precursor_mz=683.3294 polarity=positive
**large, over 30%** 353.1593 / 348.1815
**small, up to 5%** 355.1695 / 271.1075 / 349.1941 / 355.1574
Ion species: [2M+Na]+
What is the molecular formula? C17H22N4O3
Note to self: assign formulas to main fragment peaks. 353.1593 C17H22N4NaO3+
Sum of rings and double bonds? 9
Structure, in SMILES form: CC(=O)NCc1ccc(C(=O)N2CCCC(n3cc(C)cn3)C2)o1
Library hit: N-({5-[3-(4-methyl-1H-pyrazol-1-yl)piperidine-1-carbonyl]furan-2-yl}methyl)acetamide
Instrument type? Bruker timsTOF Pro 2
Which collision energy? 60 eV
Collision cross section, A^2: 249.2
